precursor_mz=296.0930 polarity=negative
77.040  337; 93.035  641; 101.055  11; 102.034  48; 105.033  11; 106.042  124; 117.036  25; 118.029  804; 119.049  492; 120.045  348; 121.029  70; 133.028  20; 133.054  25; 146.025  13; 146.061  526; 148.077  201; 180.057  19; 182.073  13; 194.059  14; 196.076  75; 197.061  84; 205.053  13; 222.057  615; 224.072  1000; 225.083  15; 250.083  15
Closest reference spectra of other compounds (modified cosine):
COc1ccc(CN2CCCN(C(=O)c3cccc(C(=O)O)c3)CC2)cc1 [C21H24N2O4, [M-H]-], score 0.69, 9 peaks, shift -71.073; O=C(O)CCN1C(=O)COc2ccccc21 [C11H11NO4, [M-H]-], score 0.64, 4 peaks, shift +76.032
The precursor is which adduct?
[M-H]-
Proposed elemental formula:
C17H15NO4
Please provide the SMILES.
O=C(O)c1cccc(C(=O)N2CCOc3ccccc3C2)c1
MS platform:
Bruker timsTOF Pro 2
Energy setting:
40 eV
CCS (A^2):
172.1
